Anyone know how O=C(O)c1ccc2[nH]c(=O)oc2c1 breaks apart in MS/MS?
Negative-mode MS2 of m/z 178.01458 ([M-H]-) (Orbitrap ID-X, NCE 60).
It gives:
          m/z (Th) relative abundance
=====================================
          41.99809                100
          50.00314                  3
          65.00279                  2
          65.99802                 63
          78.03437                  7
          91.01845                  5
         134.02420                 46
